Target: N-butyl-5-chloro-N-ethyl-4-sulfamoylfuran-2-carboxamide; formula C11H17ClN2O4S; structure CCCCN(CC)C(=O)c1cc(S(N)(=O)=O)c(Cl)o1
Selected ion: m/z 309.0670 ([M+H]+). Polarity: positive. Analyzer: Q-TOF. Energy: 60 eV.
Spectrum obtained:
70.969 18
72.985 23
79.980 41
80.014 14
87.996 77
90.941 25
91.990 44
92.998 72
98.964 69
100.979 12
106.936 97
118.936 45
128.965 16
131.984 12
190.921 17
207.946 100
